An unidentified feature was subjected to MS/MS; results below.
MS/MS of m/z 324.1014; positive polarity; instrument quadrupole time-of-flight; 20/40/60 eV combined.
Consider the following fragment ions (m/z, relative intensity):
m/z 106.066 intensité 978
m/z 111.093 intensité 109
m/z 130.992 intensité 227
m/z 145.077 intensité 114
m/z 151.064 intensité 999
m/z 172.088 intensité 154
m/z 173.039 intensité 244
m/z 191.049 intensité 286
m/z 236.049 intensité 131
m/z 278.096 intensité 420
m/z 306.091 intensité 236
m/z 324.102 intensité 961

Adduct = [M+H]+
Formula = C14H17N3O4S
Smiles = CC(C)n1cnc(S(=O)(=O)Nc2cccc(CC(=O)O)c2)c1
